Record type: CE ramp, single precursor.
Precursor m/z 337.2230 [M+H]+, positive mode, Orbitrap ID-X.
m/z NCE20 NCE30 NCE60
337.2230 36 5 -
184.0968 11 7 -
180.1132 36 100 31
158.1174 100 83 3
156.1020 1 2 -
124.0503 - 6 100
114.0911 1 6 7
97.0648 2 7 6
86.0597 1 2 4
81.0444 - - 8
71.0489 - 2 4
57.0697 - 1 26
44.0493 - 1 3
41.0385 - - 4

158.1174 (C8H16NO2+) dominates at low energy and 124.0503 (C5H6N3O+) at high energy.
{"fragments": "184.0968 C9H14NO3+; 180.1132 C9H14N3O+; 158.1174 C8H16NO2+; 124.0503 C5H6N3O+; 57.0697 C4H9+", "formula": "C17H28N4O3", "smiles": "c1(NC(=O)N2CCOCC2C2CCCO2)cnn(CCCC)c1C"}
